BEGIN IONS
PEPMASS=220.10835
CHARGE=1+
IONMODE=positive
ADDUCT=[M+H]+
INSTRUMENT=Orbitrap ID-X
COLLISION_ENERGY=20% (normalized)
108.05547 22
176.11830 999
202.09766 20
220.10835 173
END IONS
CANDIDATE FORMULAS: C11H13N3O2 (+1.4 ppm), C8H14FN3O3 (-3.9 ppm)
FORMULA: C11H13N3O2
FRAGMENTS: 176.11830 C10H14N3+
NEUTRAL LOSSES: CO2 (carbon dioxide) to 176.11830
RDBE: 7
GROUPS: carboxylic acid, pyrazole
SMILES: Cc1cc(C(=O)O)c(C)n1-c1cnn(C)c1
